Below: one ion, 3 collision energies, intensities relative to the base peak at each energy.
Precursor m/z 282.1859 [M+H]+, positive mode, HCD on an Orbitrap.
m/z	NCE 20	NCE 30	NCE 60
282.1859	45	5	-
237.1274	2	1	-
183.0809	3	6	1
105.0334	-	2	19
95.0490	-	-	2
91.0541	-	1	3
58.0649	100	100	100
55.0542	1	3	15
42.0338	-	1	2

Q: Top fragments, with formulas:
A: 105.0334 C7H5O+, 58.0649 C3H8N+, 55.0542 C4H7+
Q: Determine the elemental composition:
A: C19H23NO
Q: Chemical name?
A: Blarcamesine
Q: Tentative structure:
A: CN(C)CC1CCOC1(c1ccccc1)c1ccccc1
